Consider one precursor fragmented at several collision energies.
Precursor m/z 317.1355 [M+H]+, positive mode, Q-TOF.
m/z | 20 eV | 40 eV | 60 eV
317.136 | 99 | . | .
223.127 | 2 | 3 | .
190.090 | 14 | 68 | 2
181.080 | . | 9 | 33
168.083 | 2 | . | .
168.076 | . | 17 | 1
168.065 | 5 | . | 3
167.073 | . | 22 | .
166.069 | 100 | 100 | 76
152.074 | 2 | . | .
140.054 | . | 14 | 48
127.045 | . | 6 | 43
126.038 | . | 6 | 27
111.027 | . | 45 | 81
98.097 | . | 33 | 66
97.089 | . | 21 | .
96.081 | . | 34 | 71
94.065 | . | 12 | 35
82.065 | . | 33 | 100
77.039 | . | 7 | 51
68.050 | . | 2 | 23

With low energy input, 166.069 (C9H12NS+) is the prominent product ion; with high energy input, 82.065 (C5H8N+) is.
Q: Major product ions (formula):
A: 190.090 C8H16NO2S+; 181.080 C9H13N2S+; 166.069 C9H12NS+; 140.054 C7H10NS+; 127.045 C6H9NS+; 126.038 C6H8NS+; 111.027 C6H7S+; 98.097 C6H12N+
Q: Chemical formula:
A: C14H24N2O2S2
Q: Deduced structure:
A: CCc1nc2c(s1)C(N(C)CCS(=O)(=O)CC)CCC2
